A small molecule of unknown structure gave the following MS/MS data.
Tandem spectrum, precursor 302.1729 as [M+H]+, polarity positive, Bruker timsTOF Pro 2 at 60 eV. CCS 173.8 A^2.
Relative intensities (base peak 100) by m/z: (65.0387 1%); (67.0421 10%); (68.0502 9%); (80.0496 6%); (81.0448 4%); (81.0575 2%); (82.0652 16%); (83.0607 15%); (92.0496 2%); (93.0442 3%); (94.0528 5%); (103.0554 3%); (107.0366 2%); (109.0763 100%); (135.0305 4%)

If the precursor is [M+H]+, then M = 302.1729 - 1.0073 = 301.1656 Da.
formula_candidates=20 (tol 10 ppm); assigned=C14H19N7O; error=+1.7 ppm; rdbe=9
Explaining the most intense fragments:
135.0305 C5H3N4O+, loss of C9H17N3
109.0763 C6H9N2+, loss of C8H11N5O
94.0528 C5H6N2+, loss of C9H14N5O
83.0607 C4H7N2+, loss of C10H13N5O
81.0448 C4H5N2+, loss of C10H15N5O
80.0496 C5H6N+, loss of C9H14N6O
Pieces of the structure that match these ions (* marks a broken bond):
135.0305 *C(=O)Nc1nn(*)cc1C#N
109.0763 *C(C)c1cnn(C)c1
83.0607 *c1cnn(C)c1
81.0448 *c1cnn(C)c1
Match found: C14H19N7O / Cn1cc(C(C)NC(=O)Nc2nn(C(C)C)cc2C#N)cn1
